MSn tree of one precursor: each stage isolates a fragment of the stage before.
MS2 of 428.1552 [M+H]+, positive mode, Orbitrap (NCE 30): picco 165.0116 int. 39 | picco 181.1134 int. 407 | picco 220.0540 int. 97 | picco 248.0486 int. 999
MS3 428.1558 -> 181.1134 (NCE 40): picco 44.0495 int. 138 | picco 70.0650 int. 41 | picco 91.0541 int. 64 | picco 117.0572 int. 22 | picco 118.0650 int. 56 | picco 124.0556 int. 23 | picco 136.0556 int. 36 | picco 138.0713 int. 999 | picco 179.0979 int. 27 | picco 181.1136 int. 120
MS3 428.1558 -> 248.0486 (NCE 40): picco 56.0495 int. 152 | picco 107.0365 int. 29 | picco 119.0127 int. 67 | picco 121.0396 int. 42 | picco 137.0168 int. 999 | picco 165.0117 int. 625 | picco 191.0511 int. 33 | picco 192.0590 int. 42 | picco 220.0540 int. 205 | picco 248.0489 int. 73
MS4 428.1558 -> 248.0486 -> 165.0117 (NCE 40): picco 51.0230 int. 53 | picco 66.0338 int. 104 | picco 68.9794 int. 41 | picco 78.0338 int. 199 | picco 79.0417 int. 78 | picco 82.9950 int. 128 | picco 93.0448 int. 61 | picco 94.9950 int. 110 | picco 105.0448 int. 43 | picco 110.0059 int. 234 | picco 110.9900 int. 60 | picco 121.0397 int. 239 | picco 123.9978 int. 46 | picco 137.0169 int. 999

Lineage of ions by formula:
C21H23FN5O2S+ -(C11H9N3O2S)-> C10H14FN2+
C21H23FN5O2S+ -(C10H13FN2)-> C11H10N3O2S+ -(C4H5NO)-> C7H5N2OS+
Formula: C21H22FN5O2S
Smiles: CCc1nc2sc(C(c3ccco3)N3CCN(c4ccccc4F)CC3)c(O)n2n1
